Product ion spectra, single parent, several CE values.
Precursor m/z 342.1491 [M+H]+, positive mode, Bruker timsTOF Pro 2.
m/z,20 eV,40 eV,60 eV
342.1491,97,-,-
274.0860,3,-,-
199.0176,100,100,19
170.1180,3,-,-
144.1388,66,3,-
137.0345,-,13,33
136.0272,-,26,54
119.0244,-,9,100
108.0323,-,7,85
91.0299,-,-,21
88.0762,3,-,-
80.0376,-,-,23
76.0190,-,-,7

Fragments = 144.1388 C8H18NO+; 119.0244 C6H3N2O+; 108.0323 C5H4N2O+; 91.0299 C5H3N2+; 80.0376 C4H4N2+
Formula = C15H23N3O4S
Smiles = CC(C)C1CN(C(=O)Nc2ccc(S(C)(=O)=O)nc2)CCCO1
